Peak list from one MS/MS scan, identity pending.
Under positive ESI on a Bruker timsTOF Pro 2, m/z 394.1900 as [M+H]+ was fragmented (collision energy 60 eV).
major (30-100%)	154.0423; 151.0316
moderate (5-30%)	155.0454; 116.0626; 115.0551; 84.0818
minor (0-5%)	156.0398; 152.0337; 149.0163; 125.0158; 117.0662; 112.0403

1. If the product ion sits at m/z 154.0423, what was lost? C12H20N2O3
2. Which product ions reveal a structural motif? 84.0818 = tetrahydropyridinium (piperidine type)
3. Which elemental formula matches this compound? C20H28ClN3O3
4. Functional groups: amide; lactam; primary amine; benzene ring; piperidine; aryl chloride
5. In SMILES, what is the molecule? CN1C(=O)CC(C(=O)N2CCC(OCCCN)CC2)C1c1cccc(Cl)c1
6. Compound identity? 4-[4-(3-aminopropoxy)piperidine-1-carbonyl]-5-(3-chlorophenyl)-1-methylpyrrolidin-2-one
